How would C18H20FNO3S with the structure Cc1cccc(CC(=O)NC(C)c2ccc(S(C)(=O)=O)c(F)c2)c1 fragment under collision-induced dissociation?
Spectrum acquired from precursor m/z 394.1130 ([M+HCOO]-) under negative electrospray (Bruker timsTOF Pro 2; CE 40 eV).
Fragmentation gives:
│ m/z (Th) │ rel_int │ assignment │
│ 105.0714 │ 0.25 │ C8H9- │
│ 173.0074 │ 1.00 │ C7H6FO2S- │
│ 227.0072 │ 0.07 │ C9H6FNO3S- │
│ 242.0248 │ 0.08 │  │
│ 242.0339 │ 0.12 │  │
